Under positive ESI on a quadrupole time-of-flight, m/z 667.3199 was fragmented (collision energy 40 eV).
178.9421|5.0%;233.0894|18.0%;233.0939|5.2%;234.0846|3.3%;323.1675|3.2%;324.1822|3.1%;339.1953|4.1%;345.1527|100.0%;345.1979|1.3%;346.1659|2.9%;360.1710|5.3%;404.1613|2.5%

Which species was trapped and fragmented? [2M+Na]+. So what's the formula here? C15H22N4O4. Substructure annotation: amide; morpholine. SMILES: CC(=O)N1CC(C(=O)N2CCOC(c3noc(C(C)C)n3)C2)C1.
